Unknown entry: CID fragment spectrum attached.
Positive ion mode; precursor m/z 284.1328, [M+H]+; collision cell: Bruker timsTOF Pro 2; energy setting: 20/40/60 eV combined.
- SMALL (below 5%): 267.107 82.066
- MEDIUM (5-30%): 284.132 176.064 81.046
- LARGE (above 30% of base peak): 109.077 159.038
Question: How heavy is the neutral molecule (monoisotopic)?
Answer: 283.1245
Question: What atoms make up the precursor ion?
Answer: C12H16F2N5O+
Question: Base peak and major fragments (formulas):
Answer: 176.064 C6H8F2N3O+; 159.038 C6H5F2N2O+
Question: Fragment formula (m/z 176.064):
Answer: C6H8F2N3O+
Question: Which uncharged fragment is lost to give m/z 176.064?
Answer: C6H8N2
Question: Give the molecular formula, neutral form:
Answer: C12H15F2N5O
Question: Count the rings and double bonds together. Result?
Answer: 7
Question: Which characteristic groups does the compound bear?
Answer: amide, imidazole, pyrazole
Question: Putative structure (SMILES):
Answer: c1(C(F)F)cc(C(=O)NC(CC)c2ncc[nH]2)nn1C
